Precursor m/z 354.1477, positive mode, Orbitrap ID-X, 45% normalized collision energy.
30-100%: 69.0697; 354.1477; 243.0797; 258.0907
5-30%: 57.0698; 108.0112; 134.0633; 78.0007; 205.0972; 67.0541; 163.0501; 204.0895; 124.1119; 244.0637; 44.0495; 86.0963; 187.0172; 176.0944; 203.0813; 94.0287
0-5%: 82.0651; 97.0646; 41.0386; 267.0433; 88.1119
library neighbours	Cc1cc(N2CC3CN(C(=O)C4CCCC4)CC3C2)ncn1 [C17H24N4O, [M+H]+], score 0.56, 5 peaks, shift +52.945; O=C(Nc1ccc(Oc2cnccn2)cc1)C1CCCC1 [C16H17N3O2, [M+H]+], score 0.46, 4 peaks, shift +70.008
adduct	[M+H]+
candidate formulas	C15H25ClFNO5 (-0.3 ppm), C16H23N3O4S (-1.4 ppm), C12H16F5N7 (+4.8 ppm); 33 CHNOPSFCl formulas within 5 ppm
formula	C16H23N3O4S
fragments	258.0907 C10H16N3O3S+; 205.0972 C11H13N2O2+; 134.0633 C5H12NOS+; 108.0112 C2H6NO2S+; 78.0007 CH4NOS+; 69.0697 C5H9+; 67.0541 C5H7+; 57.0698 C4H9+
groups	sulfonamide; furan
smiles	CCCCN(C)S(=O)(=O)c1cc(-c2nnc(C3CCCC3)o2)co1
